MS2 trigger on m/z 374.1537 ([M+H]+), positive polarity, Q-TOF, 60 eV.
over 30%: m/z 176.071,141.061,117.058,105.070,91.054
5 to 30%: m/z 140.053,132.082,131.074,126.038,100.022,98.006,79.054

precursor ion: C19H24N3O3S+
diagnostic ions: 91.054 = benzyl/tropylium
formula: C19H23N3O3S
rdbe: 10
groups: amide; carbamate; benzene ring; thiazole
smiles: Cc1nc(C(C)(C)C)sc1C(=O)NCc1cccc(N2CCOC2=O)c1
